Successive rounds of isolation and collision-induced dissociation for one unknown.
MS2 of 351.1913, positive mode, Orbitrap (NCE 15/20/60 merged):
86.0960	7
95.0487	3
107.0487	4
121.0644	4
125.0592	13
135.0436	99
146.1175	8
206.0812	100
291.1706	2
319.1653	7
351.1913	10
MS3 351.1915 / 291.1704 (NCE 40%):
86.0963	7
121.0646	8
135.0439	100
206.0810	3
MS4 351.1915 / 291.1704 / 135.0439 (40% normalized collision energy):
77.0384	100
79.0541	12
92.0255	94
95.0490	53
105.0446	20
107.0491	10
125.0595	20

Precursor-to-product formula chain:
C18H27N2O5+, minus C2H4O2 gives C16H23N2O3+, minus C8H16N2O gives C8H7O2+
Ion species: [M+H]+
Assigned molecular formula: C18H26N2O5
Predicted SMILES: COC(=O)C(CC(C)C)NC(=O)CCNC(=O)c1cccc(OC)c1
